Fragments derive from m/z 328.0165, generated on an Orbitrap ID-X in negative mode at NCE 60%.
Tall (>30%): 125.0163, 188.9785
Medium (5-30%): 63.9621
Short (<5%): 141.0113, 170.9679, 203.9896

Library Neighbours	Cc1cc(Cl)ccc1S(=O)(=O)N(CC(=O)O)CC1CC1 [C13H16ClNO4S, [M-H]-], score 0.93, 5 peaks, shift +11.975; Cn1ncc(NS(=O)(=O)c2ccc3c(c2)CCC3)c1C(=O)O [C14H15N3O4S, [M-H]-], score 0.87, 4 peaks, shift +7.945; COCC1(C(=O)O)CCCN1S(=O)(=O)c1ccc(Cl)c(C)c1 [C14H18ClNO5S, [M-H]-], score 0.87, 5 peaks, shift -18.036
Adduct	[M-H]-
Formula	C12H12ClN3O4S
Smiles	Cc1cc(Cl)ccc1S(=O)(=O)Nc1cnn(CC(=O)O)c1
